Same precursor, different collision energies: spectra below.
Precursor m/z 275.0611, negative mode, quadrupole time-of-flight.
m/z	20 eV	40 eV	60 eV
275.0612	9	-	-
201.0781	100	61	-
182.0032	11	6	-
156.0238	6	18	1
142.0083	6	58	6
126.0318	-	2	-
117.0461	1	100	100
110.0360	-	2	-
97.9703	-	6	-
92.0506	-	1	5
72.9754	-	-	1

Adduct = [M-H]-
Formula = C12H12N4O2S
Smiles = Cc1n[nH]c(SCC(=O)Nc2ccccc2)nc1=O
Name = 2-[(5-hydroxy-6-methyl-1,2,4-triazin-3-yl)sulfanyl]-N-phenylacetamide
